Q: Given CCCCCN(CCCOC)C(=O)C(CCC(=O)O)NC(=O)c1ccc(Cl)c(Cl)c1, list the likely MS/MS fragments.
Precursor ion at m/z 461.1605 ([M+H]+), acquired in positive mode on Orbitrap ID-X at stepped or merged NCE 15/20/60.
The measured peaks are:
44.049 (3)
58.065 (2) [C3H8N+]
84.044 (16) [C4H6NO+]
100.112 (6) [C6H14N+]
128.143 (20) [C8H18N+]
160.170 (100) [C9H22NO+]
172.956 (41) [C7H3Cl2O+]
274.003 (7) [C11H10Cl2NO3+]
301.998 (8) [C12H10Cl2NO4+]
